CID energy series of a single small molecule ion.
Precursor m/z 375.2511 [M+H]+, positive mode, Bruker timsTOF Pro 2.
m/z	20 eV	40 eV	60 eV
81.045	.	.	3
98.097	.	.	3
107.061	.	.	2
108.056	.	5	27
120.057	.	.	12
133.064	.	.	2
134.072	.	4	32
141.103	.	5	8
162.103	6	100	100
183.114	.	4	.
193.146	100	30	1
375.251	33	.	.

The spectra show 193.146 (C10H17N4+) as the strongest signal at low energy, with 162.103 (C9H12N3+) taking its place at high energy.
Q: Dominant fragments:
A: 193.146 C10H17N4+; 162.103 C9H12N3+; 134.072 C7H8N3+; 120.057 C6H6N3+; 108.056 C5H6N3+
Q: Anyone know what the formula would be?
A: C19H30N6O2
Q: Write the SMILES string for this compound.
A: N(CC1CCCN(C(C)=O)C1)C(=O)N(C)C1CCCN(c2cccnn2)C1
